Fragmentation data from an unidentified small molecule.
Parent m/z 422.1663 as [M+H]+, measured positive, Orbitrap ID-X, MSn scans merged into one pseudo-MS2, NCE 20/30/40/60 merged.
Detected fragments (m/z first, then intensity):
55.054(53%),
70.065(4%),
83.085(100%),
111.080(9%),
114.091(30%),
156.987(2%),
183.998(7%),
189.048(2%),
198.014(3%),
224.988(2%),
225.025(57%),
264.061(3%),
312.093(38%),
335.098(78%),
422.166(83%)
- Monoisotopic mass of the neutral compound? 421.1591
- What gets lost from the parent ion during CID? C4H9NO (morpholine) to 335.098
- What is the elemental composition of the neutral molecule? C21H28ClN3O2S
- What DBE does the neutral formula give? 9
- Groups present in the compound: amide, tertiary amine, benzene ring, morpholine, thiazole, aryl chloride
- Putative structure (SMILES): Cc1c(Cl)ccc2sc(N(CCN3CCOCC3)C(=O)C3CCCCC3)nc12
